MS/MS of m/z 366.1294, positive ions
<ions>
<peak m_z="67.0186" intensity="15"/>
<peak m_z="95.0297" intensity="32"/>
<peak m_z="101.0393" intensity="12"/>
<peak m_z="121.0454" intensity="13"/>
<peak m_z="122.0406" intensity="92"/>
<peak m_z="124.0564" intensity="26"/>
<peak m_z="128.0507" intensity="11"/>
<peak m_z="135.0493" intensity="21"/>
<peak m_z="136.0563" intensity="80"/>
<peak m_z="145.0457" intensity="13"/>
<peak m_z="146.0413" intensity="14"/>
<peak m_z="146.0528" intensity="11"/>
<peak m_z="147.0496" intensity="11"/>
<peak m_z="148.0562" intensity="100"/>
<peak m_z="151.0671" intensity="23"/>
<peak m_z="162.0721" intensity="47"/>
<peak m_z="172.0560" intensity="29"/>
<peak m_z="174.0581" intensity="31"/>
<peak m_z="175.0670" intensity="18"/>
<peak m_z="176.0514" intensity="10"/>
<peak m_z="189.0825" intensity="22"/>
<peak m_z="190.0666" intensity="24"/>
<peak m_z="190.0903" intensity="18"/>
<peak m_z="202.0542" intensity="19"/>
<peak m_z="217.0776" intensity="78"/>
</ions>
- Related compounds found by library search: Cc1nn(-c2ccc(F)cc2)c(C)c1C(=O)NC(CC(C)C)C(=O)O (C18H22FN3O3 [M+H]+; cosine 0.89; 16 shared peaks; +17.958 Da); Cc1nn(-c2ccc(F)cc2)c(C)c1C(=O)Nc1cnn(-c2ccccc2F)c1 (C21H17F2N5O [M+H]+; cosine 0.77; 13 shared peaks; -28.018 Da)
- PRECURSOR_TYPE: [M+H]+
- What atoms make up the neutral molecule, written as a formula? C17H20FN3O3S
- What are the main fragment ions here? 217.0776 C12H10FN2O+; 189.0825 C11H10FN2+; 175.0670 C10H8FN2+; 172.0560 C11H7FN+; 135.0493 C5H11O2S+; 95.0297 C6H4F+
- What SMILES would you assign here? Cc1nn(-c2ccc(F)cc2)c(C)c1C(=O)N1CCS(=O)(=O)C(C)C1
- Instrument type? Bruker timsTOF Pro 2
- Collision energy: 60 eV
- CCS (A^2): 187.0
